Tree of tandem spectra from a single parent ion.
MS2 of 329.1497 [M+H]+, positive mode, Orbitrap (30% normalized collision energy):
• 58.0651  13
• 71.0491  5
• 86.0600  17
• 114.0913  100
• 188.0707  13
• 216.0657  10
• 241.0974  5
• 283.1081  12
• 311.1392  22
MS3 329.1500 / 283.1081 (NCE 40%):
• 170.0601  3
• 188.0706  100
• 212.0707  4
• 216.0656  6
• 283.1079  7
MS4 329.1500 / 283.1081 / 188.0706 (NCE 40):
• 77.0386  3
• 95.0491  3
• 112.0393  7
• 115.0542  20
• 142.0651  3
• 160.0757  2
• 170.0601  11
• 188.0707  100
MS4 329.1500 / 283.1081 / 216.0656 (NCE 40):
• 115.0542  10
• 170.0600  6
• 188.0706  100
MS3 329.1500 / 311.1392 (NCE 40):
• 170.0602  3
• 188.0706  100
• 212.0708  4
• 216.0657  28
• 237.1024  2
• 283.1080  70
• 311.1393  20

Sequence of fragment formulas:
C18H21N2O4+, minus C2H6O gives C16H15N2O3+, minus C5H5NO gives C11H10NO2+
C18H21N2O4+, minus C2H6O gives C16H15N2O3+, minus C4H5N gives C12H10NO3+
C18H21N2O4+, minus H2O gives C18H19N2O3+
Formula: C18H20N2O4
Smiles: O=C(c1cc(Oc2ccccc2)ccn1)N1CCOCC1CCO
